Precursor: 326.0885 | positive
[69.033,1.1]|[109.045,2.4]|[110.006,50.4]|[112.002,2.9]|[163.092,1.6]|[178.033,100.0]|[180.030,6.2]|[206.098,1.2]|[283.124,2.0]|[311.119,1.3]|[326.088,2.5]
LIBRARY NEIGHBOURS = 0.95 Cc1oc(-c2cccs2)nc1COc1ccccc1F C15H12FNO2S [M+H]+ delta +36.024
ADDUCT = [M+H]+
NEUTRAL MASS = 325.0806
FORMULA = C15H19NO3S2
FRAGMENTS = 178.033 C9H8NOS+; 110.006 C5H4NS+
SMILES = Cc1oc(-c2ccsc2)nc1CS(=O)CC1CCCCO1
INSTRUMENT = Bruker timsTOF Pro 2
COLLISION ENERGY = stepped 20/40/60 eV
CCS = 173.3
